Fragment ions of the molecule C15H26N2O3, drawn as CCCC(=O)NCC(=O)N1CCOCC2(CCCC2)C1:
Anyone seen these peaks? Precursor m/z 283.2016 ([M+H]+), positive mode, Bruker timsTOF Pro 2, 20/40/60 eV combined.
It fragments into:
x=95.0863 y=9 = C7H11+
x=100.0765 y=3 = C5H10NO+
x=128.0715 y=7 = C6H10NO2+
x=156.1392 y=100 = C9H18NO+
x=213.1607 y=29 = C11H21N2O2+
x=265.1911 y=3 = C15H25N2O2+
x=283.2022 y=5 = C15H27N2O3+
